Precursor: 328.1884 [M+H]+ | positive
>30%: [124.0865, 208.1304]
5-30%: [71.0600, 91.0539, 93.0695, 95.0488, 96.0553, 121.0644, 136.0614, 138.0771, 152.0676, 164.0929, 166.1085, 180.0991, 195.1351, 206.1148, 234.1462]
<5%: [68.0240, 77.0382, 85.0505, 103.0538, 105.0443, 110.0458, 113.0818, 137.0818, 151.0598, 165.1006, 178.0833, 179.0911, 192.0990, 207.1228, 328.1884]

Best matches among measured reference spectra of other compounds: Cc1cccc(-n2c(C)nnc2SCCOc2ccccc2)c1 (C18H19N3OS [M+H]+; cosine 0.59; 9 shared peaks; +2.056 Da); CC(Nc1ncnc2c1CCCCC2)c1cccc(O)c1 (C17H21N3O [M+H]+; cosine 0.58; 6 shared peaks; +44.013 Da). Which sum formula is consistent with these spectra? C16H21N7O. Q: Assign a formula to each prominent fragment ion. 234.1462 C10H16N7+, 208.1304 C8H14N7+, 195.1351 C8H15N6+, 180.0991 C6H10N7+, 166.1085 C7H12N5+, 164.0929 C7H10N5+, 121.0644 C8H9O+, 93.0695 C7H9+. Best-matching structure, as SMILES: CCNc1nc(NCC)nc(N(C#N)CCOc2ccccc2)n1. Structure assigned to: 4,6-bis(ethylamino)-1,3,5-triazin-2-yl(2-phenoxyethyl)cyanamide. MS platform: Orbitrap ID-X. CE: NCE 45%.
